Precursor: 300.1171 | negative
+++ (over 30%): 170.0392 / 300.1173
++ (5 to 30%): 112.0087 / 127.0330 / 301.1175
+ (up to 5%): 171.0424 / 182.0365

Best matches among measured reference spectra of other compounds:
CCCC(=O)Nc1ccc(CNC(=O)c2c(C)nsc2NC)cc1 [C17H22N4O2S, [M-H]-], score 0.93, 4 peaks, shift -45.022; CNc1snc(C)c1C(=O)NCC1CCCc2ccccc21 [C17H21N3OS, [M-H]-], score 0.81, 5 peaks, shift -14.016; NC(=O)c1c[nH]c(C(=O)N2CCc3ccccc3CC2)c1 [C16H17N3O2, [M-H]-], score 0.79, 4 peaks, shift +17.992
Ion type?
[M-H]-
Neutral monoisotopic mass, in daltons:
301.1249
Formulas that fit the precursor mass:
C16H19N3OS (-1.7 ppm), C8H21ClFN7S (-2.6 ppm), C18H20ClNO (+3.4 ppm), C8H18ClF2N7O (+4.8 ppm), C11H14F3N7 (-6.3 ppm); 31 CHNOPSFCl formulas within 10 ppm
Formula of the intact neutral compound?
C16H19N3OS
Interpreted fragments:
170.0392 C6H8N3OS-; 127.0330 C5H7N2S-; 112.0087 C4H4N2S-
Which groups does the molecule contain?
amide; benzene ring; pyrrolidine
Report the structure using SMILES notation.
CNc1snc(C)c1C(=O)N1CCC(c2ccccc2)C1
MS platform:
Bruker timsTOF Pro 2
Which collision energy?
stepped 20/40/60 eV
Collision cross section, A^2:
173.5
